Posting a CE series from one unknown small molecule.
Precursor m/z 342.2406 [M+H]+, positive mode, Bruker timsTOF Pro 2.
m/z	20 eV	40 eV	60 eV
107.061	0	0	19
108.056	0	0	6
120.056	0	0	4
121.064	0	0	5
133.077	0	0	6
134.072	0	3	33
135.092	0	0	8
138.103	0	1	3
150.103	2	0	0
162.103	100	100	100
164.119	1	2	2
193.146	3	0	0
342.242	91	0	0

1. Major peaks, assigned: 162.103 C9H12N3+, 134.072 C7H8N3+, 107.061 C6H7N2+
2. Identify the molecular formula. C18H27N7
3. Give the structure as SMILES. CC(C)c1nc2n(n1)CC(NCc1cnc(N3CCCC3)nc1)CC2
